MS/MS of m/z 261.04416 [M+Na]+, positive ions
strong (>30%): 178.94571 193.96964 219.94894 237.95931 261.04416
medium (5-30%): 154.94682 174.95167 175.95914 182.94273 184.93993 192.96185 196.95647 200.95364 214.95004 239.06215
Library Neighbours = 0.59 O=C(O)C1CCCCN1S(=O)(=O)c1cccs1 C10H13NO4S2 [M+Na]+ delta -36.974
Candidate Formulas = C16H11Cl (0.0 ppm), C11H8F2N2O2 (-1.9 ppm), C12H12FO2P (-4.0 ppm); 9 CHNOPSFCl formulas within 5 ppm
Formula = C11H8F2N2O2
Instrument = Orbitrap ID-X
Collision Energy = NCE 15
